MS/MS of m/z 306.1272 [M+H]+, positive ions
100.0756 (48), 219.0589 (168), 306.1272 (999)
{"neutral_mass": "305.1198", "candidate_formulas": "C9H18F3N3O5 (+0.2 ppm), C15H19N3O2S (+0.4 ppm), C15H16F5N (-1.2 ppm), C11H22ClF2NO4 (-2.0 ppm); 20 CHNOPSFCl formulas within 5 ppm", "formula": "C15H19N3O2S", "neutral_losses": "C4H9NO (morpholine) to 219.0589", "diagnostic_ions": "100.0756 = methylene-morpholinium", "rdbe": "8", "groups": "tertiary amine, morpholine, thiophene, pyrimidine", "smiles": "O=c1[nH]c(CN2CCOCC2)nc2sc3c(c12)CCCC3", "instrument": "Orbitrap ID-X", "collision_energy": "NCE 20"}
